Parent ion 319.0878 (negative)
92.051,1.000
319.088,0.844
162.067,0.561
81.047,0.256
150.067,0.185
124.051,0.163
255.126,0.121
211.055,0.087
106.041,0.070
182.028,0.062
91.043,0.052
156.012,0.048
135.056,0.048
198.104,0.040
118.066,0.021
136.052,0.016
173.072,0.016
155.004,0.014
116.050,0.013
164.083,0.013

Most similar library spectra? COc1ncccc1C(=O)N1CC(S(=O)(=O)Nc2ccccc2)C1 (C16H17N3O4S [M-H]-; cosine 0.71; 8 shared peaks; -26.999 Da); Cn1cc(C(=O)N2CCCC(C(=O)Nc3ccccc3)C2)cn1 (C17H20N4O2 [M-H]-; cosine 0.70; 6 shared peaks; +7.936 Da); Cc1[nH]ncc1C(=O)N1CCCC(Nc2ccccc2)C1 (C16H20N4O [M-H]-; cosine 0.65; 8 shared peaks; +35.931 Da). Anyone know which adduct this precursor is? [M-H]-. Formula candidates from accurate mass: C12H23Cl2FO4 (-2.1 ppm), C14H16N4O3S (+2.4 ppm), C10H22ClFN2O4S (-6.9 ppm); 74 CHNOPSFCl formulas within 10 ppm. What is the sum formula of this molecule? C14H16N4O3S. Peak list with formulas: 162.067 C8H8N3O-; 150.067 C7H8N3O-; 124.051 C5H6N3O-; 92.051 C6H6N-; 81.047 C4H5N2-. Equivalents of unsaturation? 9. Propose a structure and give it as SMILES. Cc1cc(C(=O)N2CC(S(=O)(=O)Nc3ccccc3)C2)[nH]n1. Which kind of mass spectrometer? Bruker timsTOF Pro 2. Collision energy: stepped 20/40/60 eV. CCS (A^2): 175.0.
